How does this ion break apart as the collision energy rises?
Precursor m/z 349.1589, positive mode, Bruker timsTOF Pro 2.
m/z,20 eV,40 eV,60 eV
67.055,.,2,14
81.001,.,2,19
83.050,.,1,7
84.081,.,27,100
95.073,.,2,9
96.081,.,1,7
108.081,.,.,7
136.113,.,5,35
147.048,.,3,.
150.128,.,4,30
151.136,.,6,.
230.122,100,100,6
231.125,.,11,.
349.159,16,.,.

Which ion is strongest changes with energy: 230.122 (C11H20NO2S+) at the low end, 84.081 (C5H10N+) at the high end.
adduct: [M+H]+
fragments: 230.122 C11H20NO2S+; 150.128 C10H16N+; 136.113 C9H14N+; 84.081 C5H10N+; 81.001 CH5O2S+; 67.055 C5H7+
formula: C18H24N2O3S
name: 2-(1-{[1-(methanesulfonylmethyl)cyclopropyl]methyl}piperidin-2-yl)-1,3-benzoxazole
smiles: c12ccccc1oc(C1CCCCN1CC1(CS(C)(=O)=O)CC1)n2
